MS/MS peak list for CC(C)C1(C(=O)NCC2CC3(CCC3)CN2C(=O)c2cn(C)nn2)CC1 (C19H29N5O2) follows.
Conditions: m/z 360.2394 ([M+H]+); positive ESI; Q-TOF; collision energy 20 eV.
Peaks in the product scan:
111.0813 <15%> (C7H11O+);
232.1562 <63%> (C12H18N5+);
233.1477 <23%>;
233.2022 <8%> (C15H25N2+);
249.1966 <6%> (C15H25N2O+);
251.2125 <6%> (C15H27N2O+);
291.2069 <10%>;
360.2403 <100%> (C19H30N5O2+)
CCS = 195.0
